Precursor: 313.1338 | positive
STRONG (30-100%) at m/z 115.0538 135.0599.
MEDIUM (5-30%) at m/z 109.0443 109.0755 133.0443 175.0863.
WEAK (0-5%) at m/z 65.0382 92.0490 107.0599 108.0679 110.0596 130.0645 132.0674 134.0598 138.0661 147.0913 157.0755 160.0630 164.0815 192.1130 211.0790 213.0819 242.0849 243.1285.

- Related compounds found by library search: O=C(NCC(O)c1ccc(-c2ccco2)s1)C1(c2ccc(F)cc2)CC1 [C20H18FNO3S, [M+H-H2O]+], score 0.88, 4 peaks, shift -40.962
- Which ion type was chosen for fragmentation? [M+H]+
- Anyone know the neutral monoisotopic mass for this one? 312.1274
- Best-fit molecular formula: C18H17FN2O2
- Note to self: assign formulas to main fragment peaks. 135.0599 C9H8F+; 133.0443 C9H6F+; 115.0538 C9H7+
- Characteristic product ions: 109.0443 = fluorobenzyl
- Identify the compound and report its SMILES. CC(=O)Nc1cccc(NC(=O)C2(c3ccc(F)cc3)CC2)c1
- Instrument: Orbitrap ID-X
- Collision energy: 60% (normalized)
